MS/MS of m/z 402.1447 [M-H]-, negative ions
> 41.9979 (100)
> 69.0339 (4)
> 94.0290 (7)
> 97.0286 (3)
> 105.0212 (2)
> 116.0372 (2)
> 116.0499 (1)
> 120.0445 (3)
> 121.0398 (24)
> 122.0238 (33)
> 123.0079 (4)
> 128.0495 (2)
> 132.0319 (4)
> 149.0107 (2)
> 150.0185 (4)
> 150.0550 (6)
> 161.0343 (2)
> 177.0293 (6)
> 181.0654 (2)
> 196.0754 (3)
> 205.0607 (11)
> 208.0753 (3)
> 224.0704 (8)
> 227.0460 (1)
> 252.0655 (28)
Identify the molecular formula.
C23H21N3O4
Peak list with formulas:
252.0655 C15H10NO3-; 205.0607 C10H9N2O3-; 122.0238 C6H4NO2-; 121.0398 C6H5N2O-; 41.9979 CNO-
What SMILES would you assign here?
O=C(NC(Cc1ccccc1)C(=O)Nc1ccc2c(c1)OCCO2)c1cccnc1
Which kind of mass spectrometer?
Orbitrap ID-X
Energy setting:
NCE 60%
